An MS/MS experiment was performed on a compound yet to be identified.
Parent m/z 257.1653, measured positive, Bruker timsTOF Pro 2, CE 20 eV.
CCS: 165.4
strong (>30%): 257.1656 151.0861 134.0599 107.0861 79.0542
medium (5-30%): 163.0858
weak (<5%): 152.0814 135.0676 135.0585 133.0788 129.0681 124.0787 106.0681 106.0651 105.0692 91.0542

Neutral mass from [M+H-NH3]+: 257.1653 + 16.0193 = 273.1846 Da.
Accurate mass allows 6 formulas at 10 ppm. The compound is C16H23N3O (+1.7 ppm, 7 rings plus double bonds).
Interpreting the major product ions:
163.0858 C9H11N2O+, loss of C7H10
151.0861 C8H11N2O+, loss of C8H10
134.0599 C8H8NO+, loss of C8H13N
107.0861 C8H11+, loss of C8H10N2O
105.0692 C8H9+, loss of C8H12N2O
79.0542 C6H7+, loss of C10H14N2O
Fragment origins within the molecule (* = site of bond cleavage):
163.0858 *C(*)NC(=O)c1cc(C)c(C)cn1
151.0861 *NC(=O)c1cc(C)c(C)cn1
134.0599 *C(=O)c1cc(C)c(C)cn1
107.0861 *C1CCC2(CC1)CC2*
The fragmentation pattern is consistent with Cc1cnc(C(=O)NC2CCC3(CC2)CC3N)cc1C, formula C16H23N3O.
